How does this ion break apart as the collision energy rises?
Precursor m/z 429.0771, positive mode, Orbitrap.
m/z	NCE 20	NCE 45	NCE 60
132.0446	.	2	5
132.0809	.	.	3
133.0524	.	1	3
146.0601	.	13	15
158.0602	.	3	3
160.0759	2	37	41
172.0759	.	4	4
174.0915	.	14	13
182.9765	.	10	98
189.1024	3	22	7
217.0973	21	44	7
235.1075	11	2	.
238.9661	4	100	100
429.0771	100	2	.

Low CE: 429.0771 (C22H19Cl2N2O3+) most intense. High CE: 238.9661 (C11H5Cl2O2+) most intense.
- Ionized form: [M+H]+
- What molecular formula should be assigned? C22H18Cl2N2O3
- Based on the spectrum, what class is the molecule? Alkaloids and derivatives > Lupin alkaloids > Cytisine and derivatives
- Identify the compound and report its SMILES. O=C(c1ccc(-c2c(Cl)cccc2Cl)o1)N1CC2CC(C1)c1cccc(=O)n1C2
